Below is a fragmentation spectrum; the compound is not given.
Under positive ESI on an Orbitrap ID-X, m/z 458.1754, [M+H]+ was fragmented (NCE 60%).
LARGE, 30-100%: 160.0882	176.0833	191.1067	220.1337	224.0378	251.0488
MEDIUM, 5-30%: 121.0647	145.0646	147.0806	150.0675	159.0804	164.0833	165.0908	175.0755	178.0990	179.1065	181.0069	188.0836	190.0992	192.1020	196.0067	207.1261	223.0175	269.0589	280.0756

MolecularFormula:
C23H27N3O5S
Can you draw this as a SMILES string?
CCOC(=O)c1sc2nc(CN3CCc4cc(OC)c(OC)cc4C3C)[nH]c(=O)c2c1C
